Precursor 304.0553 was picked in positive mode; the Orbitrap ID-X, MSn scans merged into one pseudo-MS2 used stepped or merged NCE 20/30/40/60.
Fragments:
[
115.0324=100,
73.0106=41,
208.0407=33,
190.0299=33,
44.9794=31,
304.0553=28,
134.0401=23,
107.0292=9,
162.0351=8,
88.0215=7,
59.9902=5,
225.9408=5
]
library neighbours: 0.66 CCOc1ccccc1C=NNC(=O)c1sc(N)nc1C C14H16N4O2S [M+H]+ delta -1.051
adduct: [M+H]+
candidate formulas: C14H10FN3O2S (+0.8 ppm), C7H18N3O4PS2 (+1.3 ppm), C13H12ClF2NO3 (+2.1 ppm); 26 CHNOPSFCl formulas within 5 ppm
formula: C14H10FN3O2S
fragments: 190.0299 C10H5FNO2+, 134.0401 C8H5FN+, 115.0324 C4H7N2S+
rdbe: 11
smiles: [nH]1cc(C(=O)Nc2ncc(C)s2)c(=O)c2cccc(F)c12
